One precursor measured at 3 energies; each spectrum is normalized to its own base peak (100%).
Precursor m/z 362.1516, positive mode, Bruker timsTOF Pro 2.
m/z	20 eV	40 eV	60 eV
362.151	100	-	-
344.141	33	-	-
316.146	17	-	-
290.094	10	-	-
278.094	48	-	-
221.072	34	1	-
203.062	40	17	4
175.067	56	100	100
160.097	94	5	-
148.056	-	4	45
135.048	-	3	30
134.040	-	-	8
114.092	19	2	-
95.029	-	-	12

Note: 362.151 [C18H21FN3O4+] is the top peak at low CE, replaced by 175.067 [C10H8FN2+] once the energy is high.
Adduct	[M+H]+
Fragments	344.141 C18H19FN3O3+, 316.146 C17H19FN3O2+, 290.094 C14H13FN3O3+, 278.094 C13H13FN3O3+, 203.062 C11H8FN2O+, 175.067 C10H8FN2+, 160.097 C7H14NO3+, 114.092 C6H12NO+
Formula	C18H20FN3O4
Smiles	O=C(O)CN(C(=O)Cc1ccn(-c2ccc(F)cc2)n1)C1CCOCC1
